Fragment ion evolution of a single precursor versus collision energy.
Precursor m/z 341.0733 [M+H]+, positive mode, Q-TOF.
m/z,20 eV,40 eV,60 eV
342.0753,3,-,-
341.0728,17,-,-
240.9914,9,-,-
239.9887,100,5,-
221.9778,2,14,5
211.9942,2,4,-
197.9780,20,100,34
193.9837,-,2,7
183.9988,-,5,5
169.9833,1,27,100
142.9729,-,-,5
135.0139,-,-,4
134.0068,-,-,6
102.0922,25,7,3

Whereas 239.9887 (C10H7ClNO2S+) is the most intense fragment under gentle conditions, 169.9833 (C7H5ClNS+) prevails under harsh ones.
1. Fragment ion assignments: 239.9887 C10H7ClNO2S+; 221.9778 C10H5ClNOS+; 197.9780 C8H5ClNOS+; 169.9833 C7H5ClNS+; 102.0922 C5H12NO+
2. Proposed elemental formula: C15H17ClN2O3S
3. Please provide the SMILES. CC1COCCN1C(=O)CC1Sc2ccc(Cl)cc2NC1=O
4. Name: 6-chloro-2-[2-(3-methylmorpholin-4-yl)-2-oxoethyl]-3,4-dihydro-2H-1,4-benzothiazin-3-one
